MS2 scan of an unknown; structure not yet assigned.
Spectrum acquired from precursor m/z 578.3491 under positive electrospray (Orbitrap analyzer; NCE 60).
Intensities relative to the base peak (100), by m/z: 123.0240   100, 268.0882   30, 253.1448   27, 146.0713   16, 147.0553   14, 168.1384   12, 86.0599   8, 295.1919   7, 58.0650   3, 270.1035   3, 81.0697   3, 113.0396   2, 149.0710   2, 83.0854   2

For [M+H]+ the neutral molecule weighs 578.3491 - 1.0073 = 577.3418.
102 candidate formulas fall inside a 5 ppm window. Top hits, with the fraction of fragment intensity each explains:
C27H45FN9O2P +0.1 ppm, 100%
C28H45ClFN9O -0.2 ppm, 87%
C29H48F4N3O2P -0.4 ppm, 86%
C33H44FN5O3 -1.7 ppm, 100%
Tie-break: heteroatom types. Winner C33H44FN5O3 (-1.7 ppm, RDBE 14); runner-up C27H45FN9O2P needs more element kinds.
What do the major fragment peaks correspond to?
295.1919 C18H23N4+, loss of C15H22FNO3
270.1035 C15H13FN3O+, loss of C18H32N2O2
268.0882 C15H11FN3O+, loss of C18H34N2O2
168.1384 C10H18NO+, loss of C23H27FN4O2
123.0240 C7H4FO+, loss of C26H41N5O2
86.0599 C4H8NO+, loss of C29H37FN4O2
58.0650 C3H8N+, loss of C30H37FN4O3
Portions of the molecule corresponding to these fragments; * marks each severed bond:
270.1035 *Cc1ccc2nc(NC(=O)c3ccc(F)cc3)n(*)c2c1
268.0882 *Cc1ccc2nc(NC(=O)c3ccc(F)cc3)n(*)c2c1
168.1384 *C1CCC(C(=O)NC(C)C)CC1
123.0240 *C(=O)c1ccc(F)cc1
Top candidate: Belizatinib, C33H44FN5O3, SMILES CC(C)NC(=O)C1CCC(n2c(NC(=O)c3ccc(F)cc3)nc3ccc(CN4CCC(C(C)(C)O)CC4)cc32)CC1
The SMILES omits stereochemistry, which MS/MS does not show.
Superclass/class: Benzoic acids and derivatives
